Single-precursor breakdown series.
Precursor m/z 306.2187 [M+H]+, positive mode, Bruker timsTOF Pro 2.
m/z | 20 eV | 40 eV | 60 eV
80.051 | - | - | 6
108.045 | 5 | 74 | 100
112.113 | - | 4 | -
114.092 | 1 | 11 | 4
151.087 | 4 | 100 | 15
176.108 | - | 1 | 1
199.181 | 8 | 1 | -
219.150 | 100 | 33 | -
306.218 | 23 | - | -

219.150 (C13H19N2O+) dominates at low energy and 108.045 (C6H6NO+) at high energy.
Q: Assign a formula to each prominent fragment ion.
219.150 C13H19N2O+, 151.087 C8H11N2O+, 114.092 C6H12NO+, 108.045 C6H6NO+
Proposed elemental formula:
C17H27N3O2
Predicted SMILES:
Cc1[nH]ccc1C(=O)N(CCN1CCOCC1)C1CCCC1
